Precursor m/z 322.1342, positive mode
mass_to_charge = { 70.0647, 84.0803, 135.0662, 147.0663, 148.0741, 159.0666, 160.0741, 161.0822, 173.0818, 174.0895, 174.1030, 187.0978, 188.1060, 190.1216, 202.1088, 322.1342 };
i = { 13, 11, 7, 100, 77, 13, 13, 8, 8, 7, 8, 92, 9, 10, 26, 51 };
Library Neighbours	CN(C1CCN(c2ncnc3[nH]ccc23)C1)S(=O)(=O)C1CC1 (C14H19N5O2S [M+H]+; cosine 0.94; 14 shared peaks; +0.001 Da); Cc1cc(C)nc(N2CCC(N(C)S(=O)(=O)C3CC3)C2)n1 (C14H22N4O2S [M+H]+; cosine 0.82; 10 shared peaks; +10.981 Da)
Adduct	[M+H]+
Formula	C14H19N5O2S
Precursor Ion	C14H20N5O2S+
Fragments	174.1030 C10H12N3+, 84.0803 C5H10N+, 70.0647 C4H8N+
Rdbe	8
Smiles	Cc1nnsc1C(=O)N1CCN(Cc2c(C)noc2C)CC1
Instrument	Orbitrap ID-X
Collision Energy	NCE 45%
